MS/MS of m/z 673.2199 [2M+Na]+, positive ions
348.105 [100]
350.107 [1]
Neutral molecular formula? C14H14F3N5O. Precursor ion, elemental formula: C28H28F6N10NaO2+. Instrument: Bruker timsTOF Pro 2. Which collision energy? 20/40/60 eV combined. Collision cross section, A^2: 233.8.
